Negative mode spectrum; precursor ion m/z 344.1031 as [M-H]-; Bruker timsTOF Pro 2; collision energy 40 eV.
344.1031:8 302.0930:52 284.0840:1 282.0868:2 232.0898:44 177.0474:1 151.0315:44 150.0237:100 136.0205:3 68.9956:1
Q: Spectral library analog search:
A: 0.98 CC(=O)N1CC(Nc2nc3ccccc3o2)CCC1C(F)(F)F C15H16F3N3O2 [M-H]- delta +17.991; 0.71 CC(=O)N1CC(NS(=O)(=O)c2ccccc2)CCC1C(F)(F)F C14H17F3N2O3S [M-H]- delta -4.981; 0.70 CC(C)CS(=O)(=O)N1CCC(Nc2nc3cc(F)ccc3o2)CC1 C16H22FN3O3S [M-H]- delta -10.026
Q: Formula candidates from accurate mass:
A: C15H15F4N3O2 (+1.0 ppm), C18H14F3N3O (+4.3 ppm), C12H24FNO5S2 (+6.9 ppm); 76 CHNOPSFCl formulas within 10 ppm
Q: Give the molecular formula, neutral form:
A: C15H15F4N3O2
Q: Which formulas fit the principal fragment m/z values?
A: 302.0930 C13H12F4N3O-; 151.0315 C7H4FN2O-; 150.0237 C7H3FN2O-
Q: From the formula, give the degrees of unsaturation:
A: 8
Q: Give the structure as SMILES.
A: CC(=O)N1CC(Nc2nc3cc(F)ccc3o2)CCC1C(F)(F)F
Q: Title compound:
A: 1-{5-[(5-fluoro-1,3-benzoxazol-2-yl)amino]-2-(trifluoromethyl)piperidin-1-yl}ethan-1-one
